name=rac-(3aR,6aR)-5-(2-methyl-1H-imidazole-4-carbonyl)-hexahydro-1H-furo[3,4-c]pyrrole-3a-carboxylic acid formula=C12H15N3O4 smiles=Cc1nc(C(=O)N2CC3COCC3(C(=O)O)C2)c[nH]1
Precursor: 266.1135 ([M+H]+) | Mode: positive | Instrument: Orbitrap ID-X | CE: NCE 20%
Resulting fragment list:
ABUNDANT [>30%] at m/z 127.050 158.081 266.114.
LESS ABUNDANT [5-30%] at m/z 109.040 248.103.
LOW ABUNDANCE [<5%] at m/z 112.076 140.071.
